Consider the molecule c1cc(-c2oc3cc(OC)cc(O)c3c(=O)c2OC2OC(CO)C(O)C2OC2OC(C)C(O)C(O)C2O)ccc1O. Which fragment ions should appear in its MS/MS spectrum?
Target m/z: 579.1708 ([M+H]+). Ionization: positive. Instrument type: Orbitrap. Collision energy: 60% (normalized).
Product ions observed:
57.0333 8 "C3H5O+"; 69.0331 3 "C4H5O+"; 71.0488 33 "C4H7O+"; 85.0281 31 "C4H5O2+"; 167.0339 4 "C8H7O4+"; 258.0526 6 "C14H10O5+"; 286.0479 8 "C15H10O6+"; 301.0712 100 "C16H13O6+"
